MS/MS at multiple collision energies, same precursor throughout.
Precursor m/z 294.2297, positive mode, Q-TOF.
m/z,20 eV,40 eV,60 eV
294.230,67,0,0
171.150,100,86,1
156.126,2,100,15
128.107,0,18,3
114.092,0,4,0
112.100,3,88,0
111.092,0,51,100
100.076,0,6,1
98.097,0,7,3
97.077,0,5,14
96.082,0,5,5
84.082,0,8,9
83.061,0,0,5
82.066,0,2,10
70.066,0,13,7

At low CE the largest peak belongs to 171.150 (C9H19N2O+); by high CE, 111.092 (C6H11N2+) is largest.
1. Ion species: [M+H]+
2. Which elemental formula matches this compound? C15H27N5O
3. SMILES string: COCCN1CCN(Cc2nnc3n2CCCC3)CC1C
